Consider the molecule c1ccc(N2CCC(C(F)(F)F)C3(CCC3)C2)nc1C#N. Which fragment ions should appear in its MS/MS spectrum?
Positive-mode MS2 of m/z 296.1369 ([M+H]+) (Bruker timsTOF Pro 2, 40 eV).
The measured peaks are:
m/z	intensidade	atribuição
91.0551	20	C7H7+
93.0457	13	C5H5N2+
103.0304	27	C6H3N2+
109.0456	40	C7H6F+
115.0361	74	C6H5F2+
117.0704	24
120.0562	42	C6H6N3+
129.0518	22	C7H7F2+
132.0563	100	C7H6N3+
135.0422	46	C6H6F3+
137.0769	13	C9H10F+
182.0719	14	C11H8N3+
208.0871	15
215.0861	46	C12H10FN3+
236.1189	14	C15H14N3+
256.1251	58	C15H15FN3+
